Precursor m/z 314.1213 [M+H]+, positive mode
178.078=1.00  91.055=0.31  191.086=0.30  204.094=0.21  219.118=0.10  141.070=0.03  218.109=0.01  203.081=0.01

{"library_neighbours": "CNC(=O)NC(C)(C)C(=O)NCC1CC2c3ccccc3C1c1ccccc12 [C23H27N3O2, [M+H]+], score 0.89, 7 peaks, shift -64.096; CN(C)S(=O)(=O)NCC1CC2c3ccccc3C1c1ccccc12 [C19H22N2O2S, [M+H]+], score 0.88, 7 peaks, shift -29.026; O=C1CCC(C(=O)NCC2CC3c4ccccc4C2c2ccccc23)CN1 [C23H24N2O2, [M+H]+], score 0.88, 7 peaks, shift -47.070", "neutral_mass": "313.1136", "candidate_formulas": "C18H19NO2S (+1.2 ppm), C13H14F3N5O (-3.3 ppm), C12H19ClF3N3O (-9.1 ppm), C15H23NO2S2 (-9.6 ppm); 42 CHNOPSFCl formulas within 10 ppm", "formula": "C18H19NO2S", "diagnostic_ions": "91.055 = benzyl/tropylium", "smiles": "CS(=O)(=O)NCC1CC2c3ccccc3C1c1ccccc12", "name": "N-({tetracyclo[6.6.2.0^{2,7}.0^{9,14}]hexadeca-2,4,6,9,11,13-hexaen-15-yl}methyl)methanesulfonamide", "instrument": "Bruker timsTOF Pro 2", "collision_energy": "40 eV", "ccs": "170.6"}
